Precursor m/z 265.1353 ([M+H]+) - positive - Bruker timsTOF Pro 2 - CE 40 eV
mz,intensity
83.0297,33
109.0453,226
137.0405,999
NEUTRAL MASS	264.1274
FORMULA	C14H17FN2O2
SMILES	Cc1ccc(F)c(C(=O)N2CCCC(C(N)=O)C2)c1
